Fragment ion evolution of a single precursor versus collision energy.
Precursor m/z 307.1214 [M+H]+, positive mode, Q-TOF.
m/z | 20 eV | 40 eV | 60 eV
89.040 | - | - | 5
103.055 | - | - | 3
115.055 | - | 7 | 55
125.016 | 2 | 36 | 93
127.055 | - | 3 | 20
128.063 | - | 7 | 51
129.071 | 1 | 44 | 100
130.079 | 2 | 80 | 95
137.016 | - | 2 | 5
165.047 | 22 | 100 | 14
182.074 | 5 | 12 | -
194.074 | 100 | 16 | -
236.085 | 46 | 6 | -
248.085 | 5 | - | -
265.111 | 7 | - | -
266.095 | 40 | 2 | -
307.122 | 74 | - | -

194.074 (C11H13ClN+) is most intense at low collision energy but is overtaken by 129.071 (C10H9+) at high collision energy.
What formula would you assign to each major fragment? 236.085 C13H15ClNO+; 194.074 C11H13ClN+; 182.074 C10H13ClN+; 165.047 C10H10Cl+; 130.079 C10H10+; 129.071 C10H9+; 128.063 C10H8+; 127.055 C10H7+
Which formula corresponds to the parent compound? C16H19ClN2O2
Structure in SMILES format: C(=O)(C1CN(C(C)=O)C1)N1CCCC1c1ccccc1Cl
